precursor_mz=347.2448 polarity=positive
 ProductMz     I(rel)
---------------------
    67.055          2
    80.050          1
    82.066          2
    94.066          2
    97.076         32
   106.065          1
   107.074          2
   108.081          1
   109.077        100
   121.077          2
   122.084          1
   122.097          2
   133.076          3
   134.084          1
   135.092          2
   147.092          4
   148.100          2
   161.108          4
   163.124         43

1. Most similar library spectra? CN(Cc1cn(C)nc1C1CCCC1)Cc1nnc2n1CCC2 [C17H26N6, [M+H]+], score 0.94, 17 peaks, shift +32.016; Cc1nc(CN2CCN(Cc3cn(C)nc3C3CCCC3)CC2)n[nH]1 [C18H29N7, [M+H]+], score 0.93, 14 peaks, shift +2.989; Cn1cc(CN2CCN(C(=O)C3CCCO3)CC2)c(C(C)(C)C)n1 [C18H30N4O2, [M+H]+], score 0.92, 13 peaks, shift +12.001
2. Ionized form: [M+H]+
3. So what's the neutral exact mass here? 346.2369
4. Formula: C19H30N4O2
5. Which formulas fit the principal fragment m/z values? 163.124 C10H15N2+, 109.077 C6H9N2+, 97.076 C5H9N2+
6. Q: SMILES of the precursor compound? Cn1cc(CN2CCN(C(=O)C3CCCO3)CC2)c(C2CCCC2)n1
7. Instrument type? Bruker timsTOF Pro 2
8. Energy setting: 60 eV
9. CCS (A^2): 191.3
